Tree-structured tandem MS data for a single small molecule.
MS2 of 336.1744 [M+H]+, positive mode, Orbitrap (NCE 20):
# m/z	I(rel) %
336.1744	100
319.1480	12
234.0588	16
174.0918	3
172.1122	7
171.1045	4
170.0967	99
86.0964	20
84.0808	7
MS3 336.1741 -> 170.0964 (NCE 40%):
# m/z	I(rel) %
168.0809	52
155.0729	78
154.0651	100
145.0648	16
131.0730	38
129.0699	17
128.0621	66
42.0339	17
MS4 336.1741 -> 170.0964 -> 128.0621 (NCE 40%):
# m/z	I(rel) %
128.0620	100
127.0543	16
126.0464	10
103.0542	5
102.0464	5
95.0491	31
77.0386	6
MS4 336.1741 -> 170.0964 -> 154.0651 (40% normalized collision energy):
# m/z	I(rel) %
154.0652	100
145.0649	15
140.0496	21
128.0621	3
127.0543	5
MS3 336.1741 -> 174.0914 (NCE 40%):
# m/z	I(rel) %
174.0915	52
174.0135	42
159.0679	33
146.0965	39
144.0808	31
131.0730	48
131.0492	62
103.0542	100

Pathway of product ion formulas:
C17H26N3O2S+ -(C5H14N2O2S)-> C12H12N+ -(C2H4N)-> C10H8+
C17H26N3O2S+ -(C5H14N2O2S)-> C12H12N+ -(CH4)-> C11H8N+
What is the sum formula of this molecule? C17H25N3O2S. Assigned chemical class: Naphthalenes / Naphthalene sulfonic acids and derivatives. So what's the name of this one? Dansylcadaverine. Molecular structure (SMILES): CN(C)c1cccc2c(S(=O)(=O)NCCCCCN)cccc12.
